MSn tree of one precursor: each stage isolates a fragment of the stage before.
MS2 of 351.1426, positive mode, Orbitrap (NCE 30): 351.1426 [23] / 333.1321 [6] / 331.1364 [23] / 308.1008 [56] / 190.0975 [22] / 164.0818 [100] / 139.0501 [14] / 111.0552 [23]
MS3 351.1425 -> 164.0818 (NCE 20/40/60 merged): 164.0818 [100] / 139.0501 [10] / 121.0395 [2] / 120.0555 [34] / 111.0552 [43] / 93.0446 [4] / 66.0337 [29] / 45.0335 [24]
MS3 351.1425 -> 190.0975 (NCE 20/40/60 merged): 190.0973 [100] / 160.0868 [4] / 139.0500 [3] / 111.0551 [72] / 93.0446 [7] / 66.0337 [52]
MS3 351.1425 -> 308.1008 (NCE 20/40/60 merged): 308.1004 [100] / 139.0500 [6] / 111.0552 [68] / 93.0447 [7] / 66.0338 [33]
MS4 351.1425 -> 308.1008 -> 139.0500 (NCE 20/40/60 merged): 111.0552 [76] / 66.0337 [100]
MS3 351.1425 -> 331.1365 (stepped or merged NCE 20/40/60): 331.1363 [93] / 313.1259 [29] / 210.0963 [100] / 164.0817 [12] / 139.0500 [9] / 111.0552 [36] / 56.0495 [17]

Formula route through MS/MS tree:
C17H18F3N4O+ -(C9H8F3N)-> C8H10N3O+
C17H18F3N4O+ -(C7H6F3N)-> C10H12N3O+
C17H18F3N4O+ -(C2H5N)-> C15H13F3N3O+
C17H18F3N4O+ -(FH)-> C17H17F2N4O+
- What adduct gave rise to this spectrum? [M+H]+
- MolecularFormula: C17H17F3N4O
- Which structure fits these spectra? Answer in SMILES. Cc1cncc(C(=O)N2CCN(c3cccc(C(F)(F)F)c3)CC2)n1
